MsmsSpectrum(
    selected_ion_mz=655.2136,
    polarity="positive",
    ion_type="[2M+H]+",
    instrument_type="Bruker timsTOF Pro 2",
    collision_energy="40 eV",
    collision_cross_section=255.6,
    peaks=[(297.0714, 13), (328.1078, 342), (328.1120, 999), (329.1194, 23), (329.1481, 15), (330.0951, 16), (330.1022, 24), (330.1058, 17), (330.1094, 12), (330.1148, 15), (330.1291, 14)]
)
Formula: C17H17N3O2S
Rdbe: 11
